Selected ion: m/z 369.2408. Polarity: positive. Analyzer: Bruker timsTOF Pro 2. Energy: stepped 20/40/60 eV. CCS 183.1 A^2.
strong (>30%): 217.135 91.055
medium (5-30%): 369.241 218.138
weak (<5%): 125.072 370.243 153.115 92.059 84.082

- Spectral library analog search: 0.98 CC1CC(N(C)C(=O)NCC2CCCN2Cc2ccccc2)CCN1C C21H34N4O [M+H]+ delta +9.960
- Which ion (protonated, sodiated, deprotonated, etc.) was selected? [M+H]+
- What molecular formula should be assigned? C20H28N6O
- Major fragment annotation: 217.135 C13H17N2O+, 125.072 C6H9N2O+, 91.055 C7H7+
- Moieties: tertiary amine, urea, benzene ring, piperidine, pyrrolidine
- Propose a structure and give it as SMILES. O=C(NCC1CCN(Cc2ccccc2)C1)N1CCCC(n2cncn2)C1
